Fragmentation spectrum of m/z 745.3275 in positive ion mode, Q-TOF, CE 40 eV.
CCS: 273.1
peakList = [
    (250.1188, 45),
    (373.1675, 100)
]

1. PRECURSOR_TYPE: [2M+H]+
2. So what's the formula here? C19H21FN4O3
3. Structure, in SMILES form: O=C(Nc1cc(C2CCOCC2)[nH]n1)C1CC(=O)N(c2ccc(F)cc2)C1
